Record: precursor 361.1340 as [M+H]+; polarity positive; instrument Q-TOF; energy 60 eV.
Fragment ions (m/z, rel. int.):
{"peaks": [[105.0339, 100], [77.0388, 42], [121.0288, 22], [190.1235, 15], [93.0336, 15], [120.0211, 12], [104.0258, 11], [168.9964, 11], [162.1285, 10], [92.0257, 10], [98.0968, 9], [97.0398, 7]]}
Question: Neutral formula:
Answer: C17H20N4O3S
Question: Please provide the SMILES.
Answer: O=C(Nc1ccncn1)c1cccc(S(=O)(=O)N2CCCCCC2)c1
